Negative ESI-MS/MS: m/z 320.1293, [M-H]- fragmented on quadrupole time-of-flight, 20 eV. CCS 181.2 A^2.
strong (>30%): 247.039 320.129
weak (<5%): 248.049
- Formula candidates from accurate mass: C13H19N7OS (-1.9 ppm), C8H19F4N7S (+2.2 ppm), C15H20ClN5O (+2.9 ppm); 39 CHNOPSFCl formulas within 10 ppm
- Molecular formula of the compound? C15H20ClN5O
- Which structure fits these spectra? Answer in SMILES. CCN(CC)C(=O)NCCc1nc(-c2ccc(Cl)cc2)n[nH]1
- Compound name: 1-{2-[3-(4-chlorophenyl)-1H-1,2,4-triazol-5-yl]ethyl}-3,3-diethylurea
